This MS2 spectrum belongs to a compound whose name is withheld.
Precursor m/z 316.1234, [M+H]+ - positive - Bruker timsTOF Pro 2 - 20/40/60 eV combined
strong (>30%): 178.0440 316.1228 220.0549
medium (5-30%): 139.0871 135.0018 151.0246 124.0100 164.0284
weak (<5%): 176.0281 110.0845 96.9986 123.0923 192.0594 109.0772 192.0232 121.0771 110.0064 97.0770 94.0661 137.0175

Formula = C15H17N5OS
Groups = aniline nitrogen, morpholine, thiophene, pyrazole, pyrimidine
Smiles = Cc1n[nH]c(C)c1C1COCCN1c1ncnc2sccc12
